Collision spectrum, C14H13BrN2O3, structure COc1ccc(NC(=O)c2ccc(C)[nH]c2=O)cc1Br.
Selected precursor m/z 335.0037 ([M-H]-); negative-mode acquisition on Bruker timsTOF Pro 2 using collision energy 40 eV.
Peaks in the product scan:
strong [over 30%]: 78.920, 184.948 | medium [5 to 30%]: 319.981
CCS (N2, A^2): 169.9
